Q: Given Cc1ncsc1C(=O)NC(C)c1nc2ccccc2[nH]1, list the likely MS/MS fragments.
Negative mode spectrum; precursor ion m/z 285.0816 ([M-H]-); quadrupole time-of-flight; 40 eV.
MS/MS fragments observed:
Small peaks (up to 5%):
141.046 [C9H5N2-]
Mid-size peaks (5 to 30%):
70.996, 98.007 [C4H4NS-], 117.046 [C7H5N2-]
Big peaks (over 30%):
143.062 [C9H7N2-]
Ion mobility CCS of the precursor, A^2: 167.6
